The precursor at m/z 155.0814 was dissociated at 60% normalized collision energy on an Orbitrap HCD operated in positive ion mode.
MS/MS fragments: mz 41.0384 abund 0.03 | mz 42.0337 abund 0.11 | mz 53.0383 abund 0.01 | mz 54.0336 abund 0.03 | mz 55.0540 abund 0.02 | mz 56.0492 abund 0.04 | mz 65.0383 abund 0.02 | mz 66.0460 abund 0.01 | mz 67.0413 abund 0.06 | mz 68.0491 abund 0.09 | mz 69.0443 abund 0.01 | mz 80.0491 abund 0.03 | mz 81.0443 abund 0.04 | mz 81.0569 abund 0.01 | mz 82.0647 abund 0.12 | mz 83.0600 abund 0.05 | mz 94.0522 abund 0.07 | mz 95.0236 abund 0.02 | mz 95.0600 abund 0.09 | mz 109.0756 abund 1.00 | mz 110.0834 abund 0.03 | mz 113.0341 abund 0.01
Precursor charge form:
[M+H]+
Determine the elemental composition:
C7H10N2O2
Common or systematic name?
2-(1-methyl-1H-pyrazol-5-yl)propanoic acid
Translate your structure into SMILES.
CC(C(=O)O)c1ccnn1C
